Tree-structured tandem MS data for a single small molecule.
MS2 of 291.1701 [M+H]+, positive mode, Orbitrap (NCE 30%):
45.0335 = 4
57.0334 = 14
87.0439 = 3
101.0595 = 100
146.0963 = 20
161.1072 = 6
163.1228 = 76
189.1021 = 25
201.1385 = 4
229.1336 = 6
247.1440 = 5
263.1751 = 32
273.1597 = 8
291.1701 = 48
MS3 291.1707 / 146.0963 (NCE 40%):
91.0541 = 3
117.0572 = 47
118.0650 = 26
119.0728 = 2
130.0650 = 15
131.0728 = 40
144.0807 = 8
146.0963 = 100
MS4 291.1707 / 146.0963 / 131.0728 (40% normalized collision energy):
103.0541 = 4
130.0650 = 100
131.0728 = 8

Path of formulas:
C16H23N2O3+, minus C6H11NO3 gives C10H12N+, minus CH3 gives C9H9N+
What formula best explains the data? C16H22N2O3
Give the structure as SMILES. CC1OCCOC1C(=O)N1CCC(c2ccccn2)CC1
What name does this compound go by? rac-2-{1-[(2R,3R)-3-methyl-1,4-dioxane-2-carbonyl]piperidin-4-yl}pyridine
